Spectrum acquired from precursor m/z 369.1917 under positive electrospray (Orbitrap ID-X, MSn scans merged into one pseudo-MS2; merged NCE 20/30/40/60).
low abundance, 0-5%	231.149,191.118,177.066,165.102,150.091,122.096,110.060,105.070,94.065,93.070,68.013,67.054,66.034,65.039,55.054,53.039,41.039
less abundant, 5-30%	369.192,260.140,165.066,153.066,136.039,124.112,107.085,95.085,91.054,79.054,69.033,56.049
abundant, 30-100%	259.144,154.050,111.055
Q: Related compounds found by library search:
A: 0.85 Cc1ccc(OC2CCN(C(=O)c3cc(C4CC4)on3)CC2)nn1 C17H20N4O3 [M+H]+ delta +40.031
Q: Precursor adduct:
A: [M+H]+
Q: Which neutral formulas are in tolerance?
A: C10H22F2N10O3 (0.0 ppm), C20H24N4O3 (-1.1 ppm), C17H33FO3S2 (-3.0 ppm), C15H27F3N4OS (-3.6 ppm); 30 CHNOPSFCl formulas within 5 ppm
Q: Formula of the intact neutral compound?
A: C20H24N4O3
Q: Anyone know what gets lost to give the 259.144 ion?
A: C5H6N2O
Q: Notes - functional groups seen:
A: amide; pyrrolidine; pyrimidine
Q: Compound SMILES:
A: Cc1cnc(OCC23CCCC2CN(C(=O)c2cc(C4CC4)on2)C3)nc1
